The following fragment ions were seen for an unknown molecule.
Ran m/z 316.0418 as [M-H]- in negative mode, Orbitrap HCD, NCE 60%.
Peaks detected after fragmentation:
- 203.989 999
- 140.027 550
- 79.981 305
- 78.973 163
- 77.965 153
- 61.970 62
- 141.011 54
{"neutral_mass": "317.0489", "precursor_ion": "C13H15ClNO4S-", "fragments": "203.989 C7H7ClNO2S-, 79.981 H2NO2S-, 78.973 HNO2S-, 77.965 NO2S-, 61.970 NOS-", "formula": "C13H16ClNO4S", "rdbe": "6", "groups": "carboxylic acid; sulfonamide; benzene ring; aryl chloride", "smiles": "Cc1cc(Cl)ccc1S(=O)(=O)NCC1(C(=O)O)CCC1"}
